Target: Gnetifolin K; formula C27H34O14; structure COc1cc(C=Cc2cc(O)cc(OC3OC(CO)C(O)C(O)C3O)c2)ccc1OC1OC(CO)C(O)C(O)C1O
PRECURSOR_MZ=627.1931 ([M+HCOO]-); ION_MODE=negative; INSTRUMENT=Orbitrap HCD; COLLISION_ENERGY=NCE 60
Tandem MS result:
strong (>30%): 241.050 [C14H9O4-] 242.058 [C14H10O4-] 257.081 [C15H13O4-]
medium (5-30%): 197.060 224.047 255.065 [C15H11O4-]
weak (<5%): 180.057 240.042 256.073 [C15H12O4-]
